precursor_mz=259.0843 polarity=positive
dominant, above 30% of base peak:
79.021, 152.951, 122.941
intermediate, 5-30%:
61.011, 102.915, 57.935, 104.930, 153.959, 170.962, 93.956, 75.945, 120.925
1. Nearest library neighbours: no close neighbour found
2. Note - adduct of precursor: [M+Na]+
3. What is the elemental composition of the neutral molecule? C15H12N2O
4. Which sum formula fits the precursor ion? C15H12N2NaO+
5. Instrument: Orbitrap ID-X
6. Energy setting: NCE 60%
